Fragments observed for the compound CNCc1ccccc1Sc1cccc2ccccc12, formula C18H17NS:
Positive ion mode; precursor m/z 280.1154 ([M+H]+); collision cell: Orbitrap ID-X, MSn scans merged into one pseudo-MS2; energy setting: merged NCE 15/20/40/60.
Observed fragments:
m/z | 247.0575 | 249.0732 | 215.0854 | 216.0933 | 213.0697 | 115.0541 | 189.0697 | 280.1159 | 187.0541 | 202.0775 | 234.0498 | 171.0263 | 214.0776 | 245.0419 | 121.0106 | 203.0854 | 147.0262 | 211.0541 | 89.0384 | 246.0497
norm. int. | 100 | 86 | 70 | 27 | 18 | 15 | 9 | 8 | 7 | 6 | 6 | 4 | 4 | 4 | 3 | 3 | 3 | 3 | 3 | 3
ann | C17H11S+ | C17H13S+ | - | - | - | - | - | C18H18NS+ | - | - | C16H10S+ | - | - | - | C7H5S+ | - | - | - | C7H5+ | C17H10S+
